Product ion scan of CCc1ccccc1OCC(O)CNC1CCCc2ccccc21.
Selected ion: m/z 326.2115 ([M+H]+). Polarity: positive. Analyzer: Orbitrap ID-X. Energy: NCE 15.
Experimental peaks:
(131.085 100) [C10H11+]
(196.133 73) [C11H18NO2+]
(326.213 3) [C21H28NO2+]
(161.096 2) [C11H13O+]
